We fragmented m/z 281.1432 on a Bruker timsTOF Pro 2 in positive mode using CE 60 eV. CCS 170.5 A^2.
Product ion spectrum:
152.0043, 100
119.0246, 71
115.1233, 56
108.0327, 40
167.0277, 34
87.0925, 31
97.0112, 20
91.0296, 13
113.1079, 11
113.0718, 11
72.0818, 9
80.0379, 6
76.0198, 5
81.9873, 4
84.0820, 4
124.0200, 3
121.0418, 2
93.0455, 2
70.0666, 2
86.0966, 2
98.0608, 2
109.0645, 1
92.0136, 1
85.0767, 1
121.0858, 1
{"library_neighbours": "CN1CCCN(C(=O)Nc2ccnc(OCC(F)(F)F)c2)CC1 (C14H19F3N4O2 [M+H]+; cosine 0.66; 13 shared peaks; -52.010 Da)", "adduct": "[M+H]+", "candidate_formulas": "C13H20N4OS (+0.5 ppm), C10H18F6N2 (-5.3 ppm), C15H21ClN2O (+6.0 ppm); 18 CHNOPSFCl formulas within 10 ppm", "formula": "C13H20N4OS", "smiles": "C(=O)(Nc1ccnc(SC)c1)N1CCCN(C)CC1"}
